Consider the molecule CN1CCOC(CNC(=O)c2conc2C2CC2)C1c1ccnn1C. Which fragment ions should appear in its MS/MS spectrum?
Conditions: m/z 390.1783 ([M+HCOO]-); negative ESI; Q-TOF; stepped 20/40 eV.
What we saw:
344.1822 22
344.1725 100
277.1314 57
158.0709 24
CCS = 190.8
